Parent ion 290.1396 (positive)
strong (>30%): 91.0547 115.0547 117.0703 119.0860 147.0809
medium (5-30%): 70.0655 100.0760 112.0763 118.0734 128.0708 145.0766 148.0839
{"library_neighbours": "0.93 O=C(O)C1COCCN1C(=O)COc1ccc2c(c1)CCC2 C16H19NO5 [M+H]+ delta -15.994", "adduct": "[M+H]+", "candidate_formulas": "C9H19N7O2S (+0.8 ppm), C17H15N5 (-1.5 ppm), C16H19NO4 (+3.2 ppm); 23 CHNOPSFCl formulas within 10 ppm", "formula": "C16H19NO4", "fragments": "147.0809 C10H11O+, 119.0860 C9H11+, 117.0703 C9H9+, 115.0547 C9H7+, 91.0547 C7H7+", "smiles": "O=C(O)C1CCCN1C(=O)COc1ccc2c(c1)CCC2", "name": "1-[2-(2,3-dihydro-1H-inden-5-yloxy)acetyl]pyrrolidine-2-carboxylic acid", "instrument": "Bruker timsTOF Pro 2", "collision_energy": "40 eV", "ccs": "173.3"}
